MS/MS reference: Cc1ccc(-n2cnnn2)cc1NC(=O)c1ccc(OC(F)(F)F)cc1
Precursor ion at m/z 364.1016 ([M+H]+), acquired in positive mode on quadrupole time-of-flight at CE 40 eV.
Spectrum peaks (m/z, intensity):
m/z	intensity	annotation
95.0303	15
131.0615	5
147.0561	3
161.0218	13	C7H4F3O+
189.0175	100	C8H4F3O2+
294.0750	2	C15H11F3NO2+
CCS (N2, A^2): 192.6
